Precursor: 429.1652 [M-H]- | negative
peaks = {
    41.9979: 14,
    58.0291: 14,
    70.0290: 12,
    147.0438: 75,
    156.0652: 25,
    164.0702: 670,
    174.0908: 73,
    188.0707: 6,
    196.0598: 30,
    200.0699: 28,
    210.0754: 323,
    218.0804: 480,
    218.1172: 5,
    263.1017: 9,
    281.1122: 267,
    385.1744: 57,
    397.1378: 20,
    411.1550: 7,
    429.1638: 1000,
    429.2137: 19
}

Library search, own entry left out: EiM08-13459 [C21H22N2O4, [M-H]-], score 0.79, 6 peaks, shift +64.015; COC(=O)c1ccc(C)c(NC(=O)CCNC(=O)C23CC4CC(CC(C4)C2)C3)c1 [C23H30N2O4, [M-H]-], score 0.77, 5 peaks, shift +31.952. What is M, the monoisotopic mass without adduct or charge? 430.1740. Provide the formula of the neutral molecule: C22H26N2O7. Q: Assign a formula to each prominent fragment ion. 218.0804 C12H12NO3-, 210.0754 C10H12NO4-, 164.0702 C9H10NO2-. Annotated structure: COc1c(OC)cc(C(=O)NCCC(=O)NC(Cc2ccccc2)C(=O)O)cc1OC. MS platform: Orbitrap ID-X. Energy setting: NCE 20%.
